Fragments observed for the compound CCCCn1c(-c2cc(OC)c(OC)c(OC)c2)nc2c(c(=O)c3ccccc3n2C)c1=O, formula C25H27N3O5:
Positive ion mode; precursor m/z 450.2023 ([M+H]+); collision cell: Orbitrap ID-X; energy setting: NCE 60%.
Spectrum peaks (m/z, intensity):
 m/z (Th)      Int.     label
 333.1106      1.00
 364.0923      0.80
 304.1082      0.43
 378.1082      0.42 C20H16N3O5+
 394.1395      0.30 C21H20N3O5+
 305.1160      0.27
 360.0973      0.25 C20H14N3O4+
 348.0977      0.22 C19H14N3O4+
 350.1131      0.13 C19H16N3O4+
 336.0977      0.13
 201.0659      0.13
 332.1028      0.11 C19H14N3O3+
 303.1005      0.07
 349.1053      0.06
 335.0900      0.04
 360.1340      0.03 C21H18N3O3+
